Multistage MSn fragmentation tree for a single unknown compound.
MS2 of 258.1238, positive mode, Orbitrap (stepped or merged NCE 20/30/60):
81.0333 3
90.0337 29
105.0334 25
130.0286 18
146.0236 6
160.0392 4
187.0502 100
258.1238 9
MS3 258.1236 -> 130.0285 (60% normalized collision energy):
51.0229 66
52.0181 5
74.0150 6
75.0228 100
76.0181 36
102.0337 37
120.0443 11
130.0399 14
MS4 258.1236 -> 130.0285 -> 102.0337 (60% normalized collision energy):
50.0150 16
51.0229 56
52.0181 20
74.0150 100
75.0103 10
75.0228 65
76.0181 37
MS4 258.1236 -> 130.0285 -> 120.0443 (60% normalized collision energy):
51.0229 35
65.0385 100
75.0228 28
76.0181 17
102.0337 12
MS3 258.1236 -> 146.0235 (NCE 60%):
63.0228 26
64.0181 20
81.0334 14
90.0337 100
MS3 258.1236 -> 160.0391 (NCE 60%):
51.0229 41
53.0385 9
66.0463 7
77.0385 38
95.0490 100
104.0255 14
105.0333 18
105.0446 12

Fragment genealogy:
C14H16N3O2+ -(C6H12N2O)-> C8H4NO+ -(CO)-> C7H4N+
ADDUCT: [M+H]+
FORMULA: C14H15N3O2
SMILES: Cc1nnc(-c2ccccc2C(=O)N2CCCC2)o1
